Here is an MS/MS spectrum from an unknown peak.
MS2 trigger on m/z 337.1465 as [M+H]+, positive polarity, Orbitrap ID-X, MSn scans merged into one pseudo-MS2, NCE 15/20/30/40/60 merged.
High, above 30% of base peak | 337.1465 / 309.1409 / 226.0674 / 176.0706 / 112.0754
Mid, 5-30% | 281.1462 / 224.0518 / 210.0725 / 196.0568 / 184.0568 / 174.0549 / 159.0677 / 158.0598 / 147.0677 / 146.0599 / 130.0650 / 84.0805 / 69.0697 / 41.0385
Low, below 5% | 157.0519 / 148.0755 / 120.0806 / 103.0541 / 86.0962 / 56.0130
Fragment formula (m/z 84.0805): C5H10N+. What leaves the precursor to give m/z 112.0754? C10H9F2N3O. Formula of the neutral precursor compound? C16H18F2N4O2. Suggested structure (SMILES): Cc1c(C(=O)N2CCCCC2)nnn1-c1ccc(OC(F)F)cc1.
